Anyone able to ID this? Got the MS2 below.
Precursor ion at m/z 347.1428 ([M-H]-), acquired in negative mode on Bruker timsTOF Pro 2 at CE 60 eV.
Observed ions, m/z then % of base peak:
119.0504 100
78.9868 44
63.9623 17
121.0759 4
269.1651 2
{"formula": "C18H24N2O3S", "smiles": "Cc1ccc(NC(C)CCc2ccc(O)cc2)cc1NS(C)(=O)=O", "name": "N-(5-{[4-(4-hydroxyphenyl)butan-2-yl]amino}-2-methylphenyl)methanesulfonamide"}
